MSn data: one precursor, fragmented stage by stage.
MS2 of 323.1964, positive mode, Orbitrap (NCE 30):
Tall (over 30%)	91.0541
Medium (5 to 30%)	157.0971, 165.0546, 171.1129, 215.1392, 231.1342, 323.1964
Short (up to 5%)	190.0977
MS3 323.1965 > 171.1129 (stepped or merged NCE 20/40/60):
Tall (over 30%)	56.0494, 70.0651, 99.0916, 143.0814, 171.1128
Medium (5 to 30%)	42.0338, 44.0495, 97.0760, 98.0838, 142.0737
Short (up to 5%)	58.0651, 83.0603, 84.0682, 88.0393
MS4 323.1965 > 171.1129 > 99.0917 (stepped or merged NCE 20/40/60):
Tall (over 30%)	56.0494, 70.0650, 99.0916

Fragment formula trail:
C17H27N2O4+ -(C9H12O2)-> C8H15N2O2+ -(C3H4O2)-> C5H11N2+
Fragmented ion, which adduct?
[M+H]+
Anyone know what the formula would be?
C17H26N2O4
Translate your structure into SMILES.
CCOC(=O)N1CCN(CC(O)COCc2ccccc2)CC1
